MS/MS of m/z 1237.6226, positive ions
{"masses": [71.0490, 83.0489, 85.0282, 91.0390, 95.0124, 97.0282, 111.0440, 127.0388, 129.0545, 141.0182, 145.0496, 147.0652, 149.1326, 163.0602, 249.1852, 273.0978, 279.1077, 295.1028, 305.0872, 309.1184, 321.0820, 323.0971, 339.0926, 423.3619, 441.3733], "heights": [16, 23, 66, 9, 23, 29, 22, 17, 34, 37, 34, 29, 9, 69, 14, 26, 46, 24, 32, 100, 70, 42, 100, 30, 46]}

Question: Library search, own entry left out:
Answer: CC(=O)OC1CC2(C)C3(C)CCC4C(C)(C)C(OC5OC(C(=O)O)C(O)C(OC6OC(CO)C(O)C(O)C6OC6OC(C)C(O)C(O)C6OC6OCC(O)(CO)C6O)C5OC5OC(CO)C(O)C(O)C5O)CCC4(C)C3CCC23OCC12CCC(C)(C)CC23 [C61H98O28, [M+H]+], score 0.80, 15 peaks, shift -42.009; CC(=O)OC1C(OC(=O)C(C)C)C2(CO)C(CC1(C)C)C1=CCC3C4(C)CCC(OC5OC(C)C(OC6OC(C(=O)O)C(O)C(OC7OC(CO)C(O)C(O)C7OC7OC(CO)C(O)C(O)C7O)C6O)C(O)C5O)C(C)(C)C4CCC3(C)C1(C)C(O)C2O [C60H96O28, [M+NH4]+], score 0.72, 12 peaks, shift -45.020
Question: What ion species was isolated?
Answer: [M+H]+
Question: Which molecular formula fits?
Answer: C59H96O27
Question: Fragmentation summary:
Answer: 441.3733 C30H49O2+, 323.0971 C12H19O10+, 321.0820 C12H17O10+, 309.1184 C12H21O9+, 279.1077 C11H19O8+, 163.0602 C6H11O5+, 141.0182 C6H5O4+, 85.0282 C4H5O2+
Question: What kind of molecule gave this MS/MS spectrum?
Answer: Lipids and lipid-like molecules > Prenol lipids > Terpene glycosides
Question: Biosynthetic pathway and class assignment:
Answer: Terpenoids / Triterpenoids
Question: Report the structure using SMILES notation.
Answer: CC1OC(OC2C(OC3C(O)C(C(=O)O)OC(OC4CCC5(C)C(CCC6(C)C5CCC57OCC8(CCC(C)(C)CC85)C(O)CC67C)C4(C)C)C3OC3OC(CO)C(OC4OCC(O)C(O)C4O)C(O)C3O)OC(CO)C(O)C2O)C(O)C(O)C1O
Question: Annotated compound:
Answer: Primulic acid 2
Question: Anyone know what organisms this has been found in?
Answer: Primula veris
Question: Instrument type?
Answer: Orbitrap ID-X, MSn scans merged into one pseudo-MS2
Question: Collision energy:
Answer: stepped or merged NCE 15/20/40/60
